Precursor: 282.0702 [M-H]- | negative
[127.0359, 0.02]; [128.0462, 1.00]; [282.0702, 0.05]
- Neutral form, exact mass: 283.0768
- What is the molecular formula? C12H11F2N3O3
- What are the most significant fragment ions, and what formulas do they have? 128.0462 C4H6N3O2-
- Name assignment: 2-(2,5-difluorophenyl)-N-[(5-hydroxy-1,2,4-oxadiazol-3-yl)methyl]-N-methylacetamide
- Annotation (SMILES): CN(Cc1noc(O)n1)C(=O)Cc1cc(F)ccc1F
- Instrument: Bruker timsTOF Pro 2
- Collision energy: 20/40/60 eV combined
- CCS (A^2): 163.2
